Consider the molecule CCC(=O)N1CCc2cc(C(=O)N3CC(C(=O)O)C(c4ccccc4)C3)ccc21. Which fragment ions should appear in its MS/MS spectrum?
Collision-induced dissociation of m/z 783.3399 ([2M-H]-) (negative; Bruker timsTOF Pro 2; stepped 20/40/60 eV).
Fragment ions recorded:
x=117.0705 y=9; x=217.0979 y=15; x=347.1759 y=4; x=391.1660 y=100; x=783.3364 y=2
